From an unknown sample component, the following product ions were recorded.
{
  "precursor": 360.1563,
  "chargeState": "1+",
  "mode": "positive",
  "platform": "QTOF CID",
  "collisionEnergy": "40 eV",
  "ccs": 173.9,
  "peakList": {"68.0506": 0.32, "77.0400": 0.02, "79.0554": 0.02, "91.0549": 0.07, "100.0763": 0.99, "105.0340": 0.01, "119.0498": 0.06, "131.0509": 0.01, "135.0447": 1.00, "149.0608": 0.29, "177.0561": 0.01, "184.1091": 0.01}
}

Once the [M+H]+ adduct is accounted for, M = 360.1563 - 1.0073 = 359.1490 Da.
How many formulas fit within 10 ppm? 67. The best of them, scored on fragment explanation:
C11H21N9O3S +0.6 ppm, 100%
C15H22FN3O6 -0.7 ppm, 100%
C16H26NO6P -2.1 ppm, 100%
C18H21N3O5 +2.5 ppm, 100%
Parsimony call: C18H21N3O5 (+2.5 ppm, RDBE 10) beats C11H21N9O3S, which covers the fragments equally but needs more heteroatom kinds.
Proposed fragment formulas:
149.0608 C9H9O2+, loss of C9H13N3O3
135.0447 C8H7O2+, loss of C10H15N3O3
100.0763 C5H10NO+, loss of C13H12N2O4
91.0549 C7H7+, loss of C11H15N3O5; benzyl/tropylium
68.0506 C4H6N+, loss of C14H16N2O5
Structural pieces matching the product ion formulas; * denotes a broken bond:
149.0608 *CCc1cccc2c1OCO2
135.0447 *Cc1cccc2c1OCO2
100.0763 *C1CC(OC)CN1*
We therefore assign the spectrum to COC1CC(c2nc(C)no2)N(C(=O)CCc2cccc3c2OCO3)C1, a compound of formula C18H21N3O5.
